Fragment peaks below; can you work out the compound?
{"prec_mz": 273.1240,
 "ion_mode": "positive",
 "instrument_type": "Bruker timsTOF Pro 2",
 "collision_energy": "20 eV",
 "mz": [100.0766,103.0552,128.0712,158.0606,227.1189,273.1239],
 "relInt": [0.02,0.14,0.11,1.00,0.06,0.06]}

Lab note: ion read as [M+H]+, so M = 273.1240 - 1.0073 = 272.1167 Da.
Formula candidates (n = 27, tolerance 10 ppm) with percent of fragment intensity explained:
C15H16N2O3 +2.3 ppm, 99%
C7H20N4O5S +4.7 ppm, 80%
C9H17N6O2P +6.1 ppm, 94%
C8H13FN8O2 +8.0 ppm, 94%
Note: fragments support C15H16N2O3 best. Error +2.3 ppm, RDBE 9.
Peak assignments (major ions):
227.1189 C14H15N2O+, loss of formic acid (or H2O + CO) (CH2O2)
158.0606 C10H8NO+, loss of C5H9NO2
128.0712 C6H10NO2+, loss of C9H7NO
Fragment-to-structure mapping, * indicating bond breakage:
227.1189 *C1CCCN1Cc1ncc(-c2ccccc2)o1
158.0606 *Cc1ncc(-c2ccccc2)o1
128.0712 *CN1CCCC1C(=O)O
The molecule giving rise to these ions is O=C(O)C1CCCN1Cc1ncc(-c2ccccc2)o1 (C15H16N2O3).
